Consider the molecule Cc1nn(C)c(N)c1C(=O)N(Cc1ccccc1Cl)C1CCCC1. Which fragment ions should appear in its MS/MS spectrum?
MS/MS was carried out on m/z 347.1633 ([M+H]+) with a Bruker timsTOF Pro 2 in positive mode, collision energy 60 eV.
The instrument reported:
68.0134:5 71.0606:12 81.0453:8[C4H5N2+] 89.0391:11[C7H5+] 93.0454:6[C5H5N2+] 111.0554:12 111.0799:5[C7H11O+] 112.0870:6[C5H10N3+] 123.0435:10 125.0159:84[C7H6Cl+] 138.0667:100[C6H8N3O+]
